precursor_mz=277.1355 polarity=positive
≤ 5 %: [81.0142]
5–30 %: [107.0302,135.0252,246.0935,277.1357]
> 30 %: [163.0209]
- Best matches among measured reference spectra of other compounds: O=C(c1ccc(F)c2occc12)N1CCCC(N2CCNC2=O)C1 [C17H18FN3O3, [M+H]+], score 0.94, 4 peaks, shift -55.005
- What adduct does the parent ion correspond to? [M+H]+
- What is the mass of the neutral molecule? 276.1274
- Which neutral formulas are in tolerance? C17H21ClO (+0.5 ppm), C12H18F2N2O3 (-1.2 ppm), C15H17FN2O2 (+3.0 ppm), C8H14F2N8O (+8.5 ppm), C10H20N4O3S (+9.5 ppm); 19 CHNOPSFCl formulas within 10 ppm
- Which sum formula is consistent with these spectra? C15H17FN2O2
- What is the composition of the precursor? C15H18FN2O2+
- Fragment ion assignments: 246.0935 C14H13FNO2+, 163.0209 C9H4FO2+, 135.0252 C8H4FO+, 107.0302 C7H4F+
- Hydrogen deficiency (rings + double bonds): 8
- Report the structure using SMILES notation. CNC1CCN(C(=O)c2ccc(F)c3occc23)CC1
- What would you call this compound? 1-(7-fluoro-1-benzofuran-4-carbonyl)-N-methylpiperidin-4-amine
- Instrument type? Bruker timsTOF Pro 2
- Collision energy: stepped 20/40/60 eV
- Collision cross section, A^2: 161.7
